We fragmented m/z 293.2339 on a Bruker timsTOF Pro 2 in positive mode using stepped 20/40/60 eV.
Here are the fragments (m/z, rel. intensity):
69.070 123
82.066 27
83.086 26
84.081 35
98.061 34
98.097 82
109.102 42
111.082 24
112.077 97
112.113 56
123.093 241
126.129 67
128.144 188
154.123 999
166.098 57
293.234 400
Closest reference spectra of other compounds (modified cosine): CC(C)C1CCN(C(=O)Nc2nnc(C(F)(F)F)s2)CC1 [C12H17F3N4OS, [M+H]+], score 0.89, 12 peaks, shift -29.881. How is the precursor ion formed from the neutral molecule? [M+H]+. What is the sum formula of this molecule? C16H28N4O. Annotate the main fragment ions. 154.123 C9H16NO+; 128.144 C8H18N+; 123.093 C7H11N2+; 112.077 C6H10NO+; 69.070 C5H9+. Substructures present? urea; pyrazole. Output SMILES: Cc1c(CCNC(=O)N2CCC(C)CC(C)C2)cnn1C.
